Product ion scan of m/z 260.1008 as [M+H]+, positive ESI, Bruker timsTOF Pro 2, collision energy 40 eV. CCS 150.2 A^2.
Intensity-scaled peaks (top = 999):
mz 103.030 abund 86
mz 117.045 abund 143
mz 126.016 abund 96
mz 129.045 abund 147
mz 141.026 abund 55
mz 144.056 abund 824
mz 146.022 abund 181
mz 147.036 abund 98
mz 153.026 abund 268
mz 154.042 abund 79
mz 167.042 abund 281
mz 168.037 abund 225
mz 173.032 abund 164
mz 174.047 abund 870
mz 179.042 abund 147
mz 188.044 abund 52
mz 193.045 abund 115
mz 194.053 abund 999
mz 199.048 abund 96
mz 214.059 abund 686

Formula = C11H12F3N3O
Name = 2-[ethyl(2-hydroxyethyl)amino]-6-(trifluoromethyl)pyridine-3-carbonitrile
Smiles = C(O)CN(CC)c1nc(C(F)(F)F)ccc1C#N
